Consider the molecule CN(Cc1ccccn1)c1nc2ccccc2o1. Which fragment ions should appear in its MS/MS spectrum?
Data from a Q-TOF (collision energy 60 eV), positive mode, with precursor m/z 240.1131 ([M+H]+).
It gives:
147.0562  1.00;
93.0585  0.55;
92.0507  0.52;
92.0268  0.37;
119.0376  0.36;
120.0449  0.31;
91.0427  0.27;
154.0656  0.20;
77.0400  0.14;
78.0352  0.13;
80.0506  0.11;
127.0549  0.08;
105.0462  0.08
